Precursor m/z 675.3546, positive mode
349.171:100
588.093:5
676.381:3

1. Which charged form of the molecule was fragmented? [2M+Na]+
2. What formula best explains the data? C14H25F3N2O3
3. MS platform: Bruker timsTOF Pro 2
4. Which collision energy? 20 eV
5. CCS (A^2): 250.8
